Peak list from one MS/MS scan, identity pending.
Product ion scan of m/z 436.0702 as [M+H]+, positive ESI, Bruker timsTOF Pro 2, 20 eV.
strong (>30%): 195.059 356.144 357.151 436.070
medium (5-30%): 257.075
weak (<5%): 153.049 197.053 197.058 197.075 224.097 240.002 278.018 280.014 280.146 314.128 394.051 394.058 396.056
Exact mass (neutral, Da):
435.0616
Parent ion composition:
C19H23BrN3O2S+
Interpreted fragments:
357.151 C19H23N3O2S+, 356.144 C19H22N3O2S+, 257.075 C14H13N2OS+, 195.059 C9H11N2OS+, 153.049 C7H9N2S+
What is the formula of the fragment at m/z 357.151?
C19H23N3O2S+
What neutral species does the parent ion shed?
Br (a bromine radical) to 357.151, BrH (hydrogen bromide) to 356.144
What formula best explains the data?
C19H22BrN3O2S
Anyone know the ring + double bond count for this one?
10
Functional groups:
amide; aniline nitrogen; benzene ring; thiazole; aryl bromide
Report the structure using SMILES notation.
CC(=O)N(c1nc(CN2CC(C)Oc3cc(C)c(Br)cc32)cs1)C1CC1
